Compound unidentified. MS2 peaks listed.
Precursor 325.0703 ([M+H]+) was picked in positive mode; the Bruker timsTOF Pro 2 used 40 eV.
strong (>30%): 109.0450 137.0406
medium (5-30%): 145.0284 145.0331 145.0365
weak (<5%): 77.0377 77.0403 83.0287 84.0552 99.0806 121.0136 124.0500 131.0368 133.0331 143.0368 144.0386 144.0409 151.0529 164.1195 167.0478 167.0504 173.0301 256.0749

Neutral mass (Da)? 324.0632. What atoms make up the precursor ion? C16H15F2O3S+. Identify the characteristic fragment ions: 109.0450 = fluorobenzyl. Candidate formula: C16H14F2O3S. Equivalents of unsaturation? 9. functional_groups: benzene ring; aryl fluoride. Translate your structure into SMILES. O=S(Cc1ccccc1F)Cc1cc(F)cc2c1OCOC2. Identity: 6-fluoro-8-{[(2-fluorophenyl)methanesulfinyl]methyl}-2,4-dihydro-1,3-benzodioxine.
